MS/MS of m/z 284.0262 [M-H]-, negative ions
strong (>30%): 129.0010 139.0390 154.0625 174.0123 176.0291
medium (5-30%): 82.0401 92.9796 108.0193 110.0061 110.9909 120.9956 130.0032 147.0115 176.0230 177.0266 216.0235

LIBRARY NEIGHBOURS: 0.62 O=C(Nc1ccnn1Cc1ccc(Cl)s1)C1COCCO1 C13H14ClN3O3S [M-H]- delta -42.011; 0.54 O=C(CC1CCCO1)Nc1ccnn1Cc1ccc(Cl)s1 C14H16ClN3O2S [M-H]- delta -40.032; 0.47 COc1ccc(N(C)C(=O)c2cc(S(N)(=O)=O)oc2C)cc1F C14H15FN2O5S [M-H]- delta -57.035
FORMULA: C11H12ClN3O2S
FRAGMENTS: 176.0291 C8H6N3S-; 154.0625 C6H8N3O2-; 139.0390 C5H5N3O2-; 108.0193 C4H2N3O-; 92.9796 C5HS-
SMILES: c1cnn(Cc2ccc(Cl)s2)c1NC(=O)COC
INSTRUMENT: Bruker timsTOF Pro 2
COLLISION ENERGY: 40 eV
CCS: 173.1
